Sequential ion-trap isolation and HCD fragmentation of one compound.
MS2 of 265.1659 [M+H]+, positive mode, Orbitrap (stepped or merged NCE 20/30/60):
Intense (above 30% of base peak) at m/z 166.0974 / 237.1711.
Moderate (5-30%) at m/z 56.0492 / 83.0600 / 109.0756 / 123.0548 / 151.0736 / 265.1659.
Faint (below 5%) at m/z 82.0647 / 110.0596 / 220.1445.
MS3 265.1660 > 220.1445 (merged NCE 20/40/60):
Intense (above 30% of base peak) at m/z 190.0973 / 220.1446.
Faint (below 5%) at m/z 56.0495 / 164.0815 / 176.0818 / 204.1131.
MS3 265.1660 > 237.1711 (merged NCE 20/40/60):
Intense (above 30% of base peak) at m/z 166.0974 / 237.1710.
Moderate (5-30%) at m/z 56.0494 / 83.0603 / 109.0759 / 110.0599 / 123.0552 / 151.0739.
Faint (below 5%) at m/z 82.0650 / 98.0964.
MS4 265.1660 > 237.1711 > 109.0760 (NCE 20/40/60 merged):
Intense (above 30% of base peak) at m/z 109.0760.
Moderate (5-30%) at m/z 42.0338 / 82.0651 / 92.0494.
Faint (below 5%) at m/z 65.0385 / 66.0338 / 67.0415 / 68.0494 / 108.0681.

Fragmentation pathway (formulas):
C13H21N4O2+ -(CH3NO)-> C12H18N3O+
C13H21N4O2+ -(CO)-> C12H21N4O+ -(C6H12N2O)-> C6H9N2+
- Formula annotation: C13H20N4O2
- Molecular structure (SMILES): CCCC1C(=O)NCCN1c1nc(C)cc(OC)n1
- Title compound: 4-(4-methoxy-6-methylpyrimidin-2-yl)-3-propylpiperazin-2-one
